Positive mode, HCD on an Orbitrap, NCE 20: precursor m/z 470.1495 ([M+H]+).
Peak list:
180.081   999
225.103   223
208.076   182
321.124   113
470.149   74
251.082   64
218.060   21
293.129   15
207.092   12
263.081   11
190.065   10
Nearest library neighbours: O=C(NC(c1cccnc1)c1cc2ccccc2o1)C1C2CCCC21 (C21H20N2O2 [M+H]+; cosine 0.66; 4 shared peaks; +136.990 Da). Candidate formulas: C22H20F5N3O3 (-0.6 ppm), C15H27ClF3N3O8 (-3.5 ppm), C14H19F4N9O5 (-4.9 ppm); 147 CHNOPSFCl formulas within 5 ppm. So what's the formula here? C22H20F5N3O3. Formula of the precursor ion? C22H21F5N3O3+. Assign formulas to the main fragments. 225.103 C14H13N2O+, 208.076 C14H10NO+, 180.081 C13H10N+. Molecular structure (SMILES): CC(C)(C(=O)NCC(F)(F)C(F)(F)F)C(=O)NC1C(=O)Nc2ccccc2-c2ccccc21.
